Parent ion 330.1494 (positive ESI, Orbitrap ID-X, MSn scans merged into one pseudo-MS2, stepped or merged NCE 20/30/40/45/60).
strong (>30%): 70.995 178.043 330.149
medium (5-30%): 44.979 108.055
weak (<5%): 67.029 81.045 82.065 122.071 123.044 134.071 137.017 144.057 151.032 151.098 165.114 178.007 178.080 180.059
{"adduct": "[M+H]+", "neutral_mass": "329.1423", "formula": "C15H19N7S", "fragments": "178.043 C8H8N3S+, 108.055 C5H6N3+", "smiles": "Cn1ccc(-c2nc(CN3CCC(c4ncn[nH]4)CC3)cs2)n1"}
